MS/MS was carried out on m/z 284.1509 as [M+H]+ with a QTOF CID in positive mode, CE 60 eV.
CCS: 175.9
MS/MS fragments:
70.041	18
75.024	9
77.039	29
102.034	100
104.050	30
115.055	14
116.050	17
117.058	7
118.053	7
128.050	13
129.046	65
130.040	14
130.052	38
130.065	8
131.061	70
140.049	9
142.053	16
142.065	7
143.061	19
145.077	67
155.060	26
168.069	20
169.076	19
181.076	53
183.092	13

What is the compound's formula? C15H17N5O
Assigned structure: N#Cc1ccc(N2CCCC(O)(Cn3ccnn3)C2)cc1
